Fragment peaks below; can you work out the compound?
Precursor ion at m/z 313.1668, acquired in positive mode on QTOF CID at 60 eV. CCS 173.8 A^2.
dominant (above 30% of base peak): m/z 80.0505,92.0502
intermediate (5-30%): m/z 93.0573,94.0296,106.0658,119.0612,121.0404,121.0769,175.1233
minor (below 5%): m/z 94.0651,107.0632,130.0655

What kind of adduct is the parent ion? [M+H]+. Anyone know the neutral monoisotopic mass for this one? 312.1586. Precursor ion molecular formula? C17H21N4O2+. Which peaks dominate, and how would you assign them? 106.0658 C7H8N+, 92.0502 C6H6N+, 80.0505 C5H6N+. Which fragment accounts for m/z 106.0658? C7H8N+. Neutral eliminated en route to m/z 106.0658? C10H13N3O2. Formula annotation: C17H20N4O2. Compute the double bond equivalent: 10. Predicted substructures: amide; phenol; tertiary amine; pyridine; piperidine. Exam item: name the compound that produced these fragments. 3-hydroxy-N-{1-[(pyridin-4-yl)methyl]piperidin-4-yl}pyridine-2-carboxamide. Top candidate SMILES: O=C(NC1CCN(Cc2ccncc2)CC1)c1ncccc1O.
